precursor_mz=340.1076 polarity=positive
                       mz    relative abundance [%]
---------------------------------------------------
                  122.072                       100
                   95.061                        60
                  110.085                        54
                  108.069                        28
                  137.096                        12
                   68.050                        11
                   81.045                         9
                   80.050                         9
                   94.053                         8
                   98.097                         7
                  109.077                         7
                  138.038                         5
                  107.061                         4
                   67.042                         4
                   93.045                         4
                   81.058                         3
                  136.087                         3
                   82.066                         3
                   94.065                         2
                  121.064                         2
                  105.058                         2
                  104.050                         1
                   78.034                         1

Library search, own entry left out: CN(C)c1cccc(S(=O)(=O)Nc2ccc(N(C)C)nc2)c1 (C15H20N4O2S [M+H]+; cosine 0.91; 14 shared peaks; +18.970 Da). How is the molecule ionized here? [M+H]+. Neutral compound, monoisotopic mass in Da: 339.1001. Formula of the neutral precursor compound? C13H17N5O4S. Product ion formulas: 122.072 C6H8N3+, 109.077 C6H9N2+, 108.069 C6H8N2+, 107.061 C6H7N2+, 95.061 C5H7N2+, 94.053 C5H6N2+, 81.045 C4H5N2+, 80.050 C5H6N+. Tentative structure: CN(C)c1ccc(NS(=O)(=O)c2cn(C)c(=O)n(C)c2=O)cn1. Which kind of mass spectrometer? Bruker timsTOF Pro 2. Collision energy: 60 eV. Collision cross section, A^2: 179.7.
